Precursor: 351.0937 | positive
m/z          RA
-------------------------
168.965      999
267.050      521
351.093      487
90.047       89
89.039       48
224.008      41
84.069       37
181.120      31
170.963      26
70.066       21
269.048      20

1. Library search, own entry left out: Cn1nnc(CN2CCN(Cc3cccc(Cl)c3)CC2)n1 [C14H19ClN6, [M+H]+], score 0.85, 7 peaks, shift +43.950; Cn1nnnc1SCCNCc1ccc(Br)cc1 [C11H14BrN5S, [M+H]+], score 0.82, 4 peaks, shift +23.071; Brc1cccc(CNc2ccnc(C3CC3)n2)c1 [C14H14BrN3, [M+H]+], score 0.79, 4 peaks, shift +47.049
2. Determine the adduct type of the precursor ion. [M+H]+
3. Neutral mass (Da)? 350.0855
4. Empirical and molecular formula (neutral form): C14H19BrN6
5. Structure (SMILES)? Cn1nnc(CN2CCN(Cc3ccc(Br)cc3)CC2)n1
6. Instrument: Bruker timsTOF Pro 2
7. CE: 20/40/60 eV combined
8. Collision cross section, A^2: 173.4
